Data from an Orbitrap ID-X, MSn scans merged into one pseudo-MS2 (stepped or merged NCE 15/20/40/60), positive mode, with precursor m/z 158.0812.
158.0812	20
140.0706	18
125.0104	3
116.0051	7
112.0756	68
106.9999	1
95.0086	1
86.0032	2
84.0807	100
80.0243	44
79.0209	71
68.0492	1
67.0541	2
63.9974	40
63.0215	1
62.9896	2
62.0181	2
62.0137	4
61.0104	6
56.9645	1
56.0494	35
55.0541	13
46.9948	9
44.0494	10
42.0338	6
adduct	[M+H]+
formula	C7H11NO3
fragments	140.0706 C7H10NO2+; 112.0756 C6H10NO+; 84.0807 C5H10N+; 56.0494 C3H6N+; 55.0541 C4H7+; 44.0494 C2H6N+; 42.0338 C2H4N+
neutral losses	H2O (water) to 140.0706, CH2O2 (formic acid (or H2O + CO)) to 112.0756
diagnostic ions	84.0807 = tetrahydropyridinium (piperidine type)
groups	carboxylic acid, lactam
smiles	O=C(O)CN1CCCCC1=O
name	(2-oxopiperidin-1-yl)acetic acid
